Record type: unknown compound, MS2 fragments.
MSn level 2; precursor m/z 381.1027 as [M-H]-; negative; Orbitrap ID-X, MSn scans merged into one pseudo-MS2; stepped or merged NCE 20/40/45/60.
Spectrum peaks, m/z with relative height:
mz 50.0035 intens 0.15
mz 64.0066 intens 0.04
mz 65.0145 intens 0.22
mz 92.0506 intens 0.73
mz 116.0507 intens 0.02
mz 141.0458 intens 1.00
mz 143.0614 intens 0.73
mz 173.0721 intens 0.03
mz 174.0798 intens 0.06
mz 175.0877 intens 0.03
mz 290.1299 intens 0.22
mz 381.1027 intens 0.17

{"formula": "C19H18N4O3S", "smiles": "O=C1CCCc2cc(NS(=O)(=O)c3cnn(-c4ccccc4)c3)ccc2N1"}
